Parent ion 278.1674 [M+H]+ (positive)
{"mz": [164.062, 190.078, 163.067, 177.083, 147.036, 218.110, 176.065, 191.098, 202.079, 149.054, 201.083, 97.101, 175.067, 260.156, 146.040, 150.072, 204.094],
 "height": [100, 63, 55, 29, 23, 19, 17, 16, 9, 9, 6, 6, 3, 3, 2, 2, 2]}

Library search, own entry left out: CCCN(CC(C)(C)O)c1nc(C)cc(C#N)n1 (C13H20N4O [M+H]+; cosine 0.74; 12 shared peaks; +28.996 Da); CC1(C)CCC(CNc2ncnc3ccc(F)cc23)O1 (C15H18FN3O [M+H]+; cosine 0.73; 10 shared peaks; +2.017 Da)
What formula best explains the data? C15H20FN3O
Determine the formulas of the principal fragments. 190.078 C10H9FN3+; 164.062 C8H7FN3+; 147.036 C8H4FN2+
Which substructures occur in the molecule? alcohol, benzene ring, pyrimidine, aryl fluoride
Please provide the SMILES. CC(C)C(Nc1ncnc2ccc(F)cc12)C(C)(C)O
Which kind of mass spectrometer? Bruker timsTOF Pro 2
Collision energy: 40 eV
